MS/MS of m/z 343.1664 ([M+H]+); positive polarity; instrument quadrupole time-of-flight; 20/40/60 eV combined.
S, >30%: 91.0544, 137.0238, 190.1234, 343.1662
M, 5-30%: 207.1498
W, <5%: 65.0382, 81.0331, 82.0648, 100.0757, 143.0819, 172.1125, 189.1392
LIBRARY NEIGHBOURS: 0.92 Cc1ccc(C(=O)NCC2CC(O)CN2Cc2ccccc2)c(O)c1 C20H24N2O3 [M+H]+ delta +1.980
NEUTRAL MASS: 342.1580
FORMULA: C19H22N2O4
FRAGMENTS: 207.1498 C12H19N2O+; 190.1234 C12H16NO+; 137.0238 C7H5O3+; 91.0544 C7H7+; 81.0331 C5H5O+
DIAGNOSTIC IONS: 91.0544 = benzyl/tropylium
RDBE: 10
SMILES: O=C(NCC1CC(O)CN1Cc1ccccc1)c1ccc(O)cc1O
